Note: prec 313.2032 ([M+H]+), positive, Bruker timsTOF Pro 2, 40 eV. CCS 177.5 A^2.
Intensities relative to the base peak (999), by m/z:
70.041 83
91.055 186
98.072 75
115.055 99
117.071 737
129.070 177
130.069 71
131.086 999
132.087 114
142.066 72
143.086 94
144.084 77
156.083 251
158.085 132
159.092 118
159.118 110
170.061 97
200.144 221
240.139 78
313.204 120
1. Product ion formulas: 156.083 C11H10N+, 131.086 C10H11+, 117.071 C9H9+
2. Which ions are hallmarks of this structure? 91.055 = benzyl/tropylium
3. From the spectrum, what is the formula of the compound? C18H24N4O
4. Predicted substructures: amide; benzene ring
5. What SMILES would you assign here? CCn1nncc1C(=O)NCC1CCC(C)(C)c2ccccc21
